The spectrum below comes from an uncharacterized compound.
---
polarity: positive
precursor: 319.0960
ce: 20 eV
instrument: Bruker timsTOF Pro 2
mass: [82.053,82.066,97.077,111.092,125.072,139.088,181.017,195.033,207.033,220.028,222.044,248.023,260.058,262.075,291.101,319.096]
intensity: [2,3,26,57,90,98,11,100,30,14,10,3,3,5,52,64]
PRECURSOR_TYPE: [M+H]+. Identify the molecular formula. C15H15ClN4O2. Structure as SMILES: O=C1CN(Cc2nc3ccc(Cl)cc3c(=O)[nH]2)CC2(CC2)N1.
